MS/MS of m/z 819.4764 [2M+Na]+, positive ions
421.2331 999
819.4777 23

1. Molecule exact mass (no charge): 398.2430
2. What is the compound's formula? C21H30N6O2
3. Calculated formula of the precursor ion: C42H60N12NaO4+
4. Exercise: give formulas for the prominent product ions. 421.2331 C21H30N6NaO2+
5. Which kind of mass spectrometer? Bruker timsTOF Pro 2
6. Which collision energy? stepped 20/40/60 eV
7. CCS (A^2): 276.7
